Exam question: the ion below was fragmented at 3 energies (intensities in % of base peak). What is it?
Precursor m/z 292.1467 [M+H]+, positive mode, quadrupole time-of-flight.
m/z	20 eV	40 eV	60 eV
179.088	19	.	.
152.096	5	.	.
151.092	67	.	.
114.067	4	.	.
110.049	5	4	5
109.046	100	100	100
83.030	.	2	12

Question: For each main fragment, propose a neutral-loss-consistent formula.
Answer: 179.088 C11H12FO+, 151.092 C10H12F+, 109.046 C7H6F+
Question: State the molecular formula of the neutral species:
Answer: C15H18FN3O2
Question: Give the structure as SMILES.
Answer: Cc1noc(CNC(=O)C(C)CCc2ccccc2F)n1
